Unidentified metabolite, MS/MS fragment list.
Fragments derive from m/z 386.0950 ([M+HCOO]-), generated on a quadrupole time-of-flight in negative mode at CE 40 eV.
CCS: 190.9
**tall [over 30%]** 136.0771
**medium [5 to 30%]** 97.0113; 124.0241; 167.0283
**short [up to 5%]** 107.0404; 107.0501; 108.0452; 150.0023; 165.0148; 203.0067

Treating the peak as [M+HCOO]- leaves a neutral of 386.0950 - 44.9982 = 341.0968 Da.
Exam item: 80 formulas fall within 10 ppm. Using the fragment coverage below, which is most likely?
C15H20ClN3O2S +0.9 ppm, 100%
C8H11F4N9O2 -1.1 ppm, 100%
C11H10F3N9O +2.2 ppm, 100%
C13H19N5O2S2 -3.6 ppm, 100%
C11H13F2N9S -4.3 ppm, 100%
Both C15H20ClN3O2S and C8H11F4N9O2 account for the product ions equally. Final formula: C15H20ClN3O2S (+0.9 ppm, RDBE 7).
Going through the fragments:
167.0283 C7H7N2OS-, loss of C9H14ClNO3
136.0771 C8H10NO-, loss of C8H11ClN2O3S
124.0241 C6H6NS-, loss of C10H15ClN2O4
97.0113 C5H5S-, loss of C11H16ClN3O4
Verdict: O=C1CC2(NC(=O)NCCc3ccc(Cl)s3)CCCCC2N1 (formula C15H20ClN3O2S).
